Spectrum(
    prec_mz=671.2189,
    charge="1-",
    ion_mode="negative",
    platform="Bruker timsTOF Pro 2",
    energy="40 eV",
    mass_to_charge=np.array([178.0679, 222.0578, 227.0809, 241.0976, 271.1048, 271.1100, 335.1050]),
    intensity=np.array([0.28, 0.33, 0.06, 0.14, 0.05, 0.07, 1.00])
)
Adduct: [2M-H]-
Which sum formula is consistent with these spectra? C16H17FN2O5
For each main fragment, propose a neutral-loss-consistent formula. 335.1050 C16H16FN2O5-; 241.0976 C14H13N2O2-; 178.0679 C10H9FNO-
Which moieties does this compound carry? carboxylic acid, amide, lactam, benzene ring, morpholine, aryl fluoride
Propose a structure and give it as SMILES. O=C(O)C1COCCN1C(=O)c1cc(N2CCCC2=O)ccc1F
